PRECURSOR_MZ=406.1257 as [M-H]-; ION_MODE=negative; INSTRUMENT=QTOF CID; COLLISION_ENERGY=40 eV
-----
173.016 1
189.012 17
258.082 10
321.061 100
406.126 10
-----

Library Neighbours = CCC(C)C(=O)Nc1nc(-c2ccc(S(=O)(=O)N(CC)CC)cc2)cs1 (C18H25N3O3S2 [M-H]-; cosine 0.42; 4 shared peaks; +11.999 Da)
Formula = C19H25N3O3S2
Precursor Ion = C19H24N3O3S2-
Fragments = 258.082 C14H14N2OS-
Smiles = O1CCCC1CNc1nc(-c2ccc(S(=O)(=O)N3CCCCC3)cc2)cs1
Name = N-[(oxolan-2-yl)methyl]-4-[4-(piperidine-1-sulfonyl)phenyl]-1,3-thiazol-2-amine
